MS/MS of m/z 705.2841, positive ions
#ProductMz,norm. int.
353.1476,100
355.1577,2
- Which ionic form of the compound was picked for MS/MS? [2M+H]+
- Empirical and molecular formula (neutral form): C18H19F3N2O2
- Main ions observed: 353.1476 C18H20F3N2O2+
- Which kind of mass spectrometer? Bruker timsTOF Pro 2
- Which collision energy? 20 eV
- CCS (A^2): 248.6
